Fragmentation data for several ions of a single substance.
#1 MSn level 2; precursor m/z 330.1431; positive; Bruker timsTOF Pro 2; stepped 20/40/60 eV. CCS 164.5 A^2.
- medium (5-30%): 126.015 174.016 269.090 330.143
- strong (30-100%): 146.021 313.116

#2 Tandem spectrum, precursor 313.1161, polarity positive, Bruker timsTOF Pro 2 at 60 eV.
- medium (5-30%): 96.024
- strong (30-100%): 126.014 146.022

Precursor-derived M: 329.1358 from 330.1431 as [M+H]+; 329.1354 from 313.1161 as [M+H-NH3]+.
Q: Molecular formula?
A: C15H18F3N3O2
Q: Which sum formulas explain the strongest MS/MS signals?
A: from the [M+H-NH3]+ precursor, 146.022 C6H3F3N+, 126.014 C6H2F2N+
Q: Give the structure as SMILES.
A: NC(=O)CC1CCCN(C(=O)c2ncccc2C(F)(F)F)CC1
